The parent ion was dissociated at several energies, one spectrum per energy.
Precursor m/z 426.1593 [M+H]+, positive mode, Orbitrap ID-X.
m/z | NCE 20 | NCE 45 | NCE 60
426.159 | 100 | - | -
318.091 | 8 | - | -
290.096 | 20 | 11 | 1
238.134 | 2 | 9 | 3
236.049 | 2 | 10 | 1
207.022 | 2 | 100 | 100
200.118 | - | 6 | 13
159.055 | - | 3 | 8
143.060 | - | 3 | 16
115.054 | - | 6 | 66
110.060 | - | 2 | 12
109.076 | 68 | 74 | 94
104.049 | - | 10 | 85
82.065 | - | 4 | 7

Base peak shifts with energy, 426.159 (C21H24N5O3S+) first, then 207.022 (C9H7N2O2S+) at the top of the ramp.
Question: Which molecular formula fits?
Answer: C21H23N5O3S
Question: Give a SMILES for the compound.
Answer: N1(S(=O)(=O)c2cnn(-c3ccccc3)c2)CCCC(C(=O)Nc2ccc(C)cn2)C1
